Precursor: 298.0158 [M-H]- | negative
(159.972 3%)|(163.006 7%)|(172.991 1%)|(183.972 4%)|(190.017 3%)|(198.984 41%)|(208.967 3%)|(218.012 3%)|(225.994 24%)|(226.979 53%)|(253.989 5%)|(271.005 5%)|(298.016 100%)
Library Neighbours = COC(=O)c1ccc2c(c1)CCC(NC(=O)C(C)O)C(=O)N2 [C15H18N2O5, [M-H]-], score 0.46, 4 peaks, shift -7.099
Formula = C12H11Cl2N3O2
Fragments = 253.989 C10H6Cl2N3O-, 225.994 C9H6Cl2N3-, 208.967 C9H3Cl2N2-, 190.017 C9H5ClN3-
Smiles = CC(O)C(=O)Nc1cnn(-c2ccc(Cl)cc2Cl)c1
Instrument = Bruker timsTOF Pro 2
Collision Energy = stepped 20/40/60 eV
Ccs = 167.4
